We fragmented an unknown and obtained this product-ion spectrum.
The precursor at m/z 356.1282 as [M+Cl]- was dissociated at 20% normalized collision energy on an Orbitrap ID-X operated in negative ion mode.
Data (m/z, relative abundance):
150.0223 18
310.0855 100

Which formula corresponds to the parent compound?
C18H19N5O
Compound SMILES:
O=C(NCCn1nccn1)NC(c1ccccc1)c1ccccc1
